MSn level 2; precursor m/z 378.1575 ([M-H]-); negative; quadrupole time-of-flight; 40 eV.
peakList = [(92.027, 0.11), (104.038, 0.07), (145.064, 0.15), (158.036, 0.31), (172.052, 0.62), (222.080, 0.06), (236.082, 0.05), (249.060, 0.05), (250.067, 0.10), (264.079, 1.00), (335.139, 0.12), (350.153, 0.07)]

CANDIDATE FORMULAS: C20H21N5O3 (+0.9 ppm), C12H25N7O5S (+2.6 ppm), C15H30ClN5S2 (+4.4 ppm); 77 CHNOPSFCl formulas within 10 ppm
FORMULA: C20H21N5O3
FRAGMENTS: 145.064 C10H9O-
SMILES: n1(-c2cccc(NC(=O)c3cccc(OCC4CCCO4)c3)c2)nnnc1C
